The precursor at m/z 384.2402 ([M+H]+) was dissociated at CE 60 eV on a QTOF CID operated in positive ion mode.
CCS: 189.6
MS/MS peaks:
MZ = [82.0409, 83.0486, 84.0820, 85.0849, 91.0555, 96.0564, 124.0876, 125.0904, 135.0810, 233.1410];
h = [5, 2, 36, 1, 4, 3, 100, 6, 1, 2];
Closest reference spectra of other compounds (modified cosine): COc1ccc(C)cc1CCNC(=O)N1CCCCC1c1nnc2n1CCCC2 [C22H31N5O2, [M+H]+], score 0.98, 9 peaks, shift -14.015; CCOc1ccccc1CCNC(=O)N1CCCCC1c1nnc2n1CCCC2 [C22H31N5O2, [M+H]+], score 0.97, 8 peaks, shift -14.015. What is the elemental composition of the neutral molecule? C21H29N5O2. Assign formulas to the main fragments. 124.0876 C6H10N3+; 91.0555 C7H7+; 84.0820 C5H10N+; 82.0409 C3H4N3+. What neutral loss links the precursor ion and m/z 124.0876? C15H20N2O2. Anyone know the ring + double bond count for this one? 10. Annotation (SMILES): CCOc1ccccc1CNC(=O)N1CCCCC1c1nnc2n1CCCC2. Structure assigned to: N-[(2-ethoxyphenyl)methyl]-2-{5H,6H,7H,8H-[1,2,4]triazolo[4,3-a]pyridin-3-yl}piperidine-1-carboxamide.
